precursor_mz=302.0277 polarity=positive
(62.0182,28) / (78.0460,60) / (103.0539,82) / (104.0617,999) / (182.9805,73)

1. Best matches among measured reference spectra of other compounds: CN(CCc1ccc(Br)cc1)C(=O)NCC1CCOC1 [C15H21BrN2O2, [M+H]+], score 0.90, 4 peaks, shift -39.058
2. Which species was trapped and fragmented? [M+H]+
3. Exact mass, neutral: 301.0215
4. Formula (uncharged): C14H12BrN3
5. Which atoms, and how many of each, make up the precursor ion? C14H13BrN3+
6. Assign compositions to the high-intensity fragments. 182.9805 C8H8Br+; 104.0617 C8H8+; 103.0539 C8H7+; 78.0460 C6H6+
7. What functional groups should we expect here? nitrile, benzene ring, pyridine, aryl bromide
8. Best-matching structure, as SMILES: N#Cc1cccnc1NCCc1ccc(Br)cc1
9. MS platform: Orbitrap ID-X
10. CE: NCE 60
